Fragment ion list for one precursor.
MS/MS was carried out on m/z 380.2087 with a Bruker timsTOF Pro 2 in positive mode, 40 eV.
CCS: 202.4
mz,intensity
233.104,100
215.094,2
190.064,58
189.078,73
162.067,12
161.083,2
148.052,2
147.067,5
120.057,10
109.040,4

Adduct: [M+H]+
Fragments: 233.104 C11H13N4O2+, 189.078 C9H9N4O+, 162.067 C8H8N3O+
Formula: C21H25N5O2
Rdbe: 12
Smiles: C1CNCC(c2ccc(CC)cc2)N1C(=O)c1nc(-c2cnn(C)c2)oc1C
